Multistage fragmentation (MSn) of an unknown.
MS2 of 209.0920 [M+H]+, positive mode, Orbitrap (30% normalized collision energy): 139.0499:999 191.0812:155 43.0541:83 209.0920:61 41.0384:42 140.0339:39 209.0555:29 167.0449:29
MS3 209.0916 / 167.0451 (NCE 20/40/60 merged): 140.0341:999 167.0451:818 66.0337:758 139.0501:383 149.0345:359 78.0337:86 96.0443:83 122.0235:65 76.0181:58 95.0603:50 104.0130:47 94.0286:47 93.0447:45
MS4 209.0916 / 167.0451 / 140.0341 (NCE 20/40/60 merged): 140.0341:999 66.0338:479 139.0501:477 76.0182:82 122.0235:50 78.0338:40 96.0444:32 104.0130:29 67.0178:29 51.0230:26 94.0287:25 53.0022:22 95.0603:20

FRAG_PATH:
C10H13N2O3+, minus C3H6 gives C7H7N2O3+, minus CHN gives C6H6NO3+
Question: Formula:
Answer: C10H12N2O3
Question: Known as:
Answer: 2-isobutyramidoisonicotinic acid
Question: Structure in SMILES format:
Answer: c1(NC(=O)C(C)C)cc(C(=O)O)ccn1
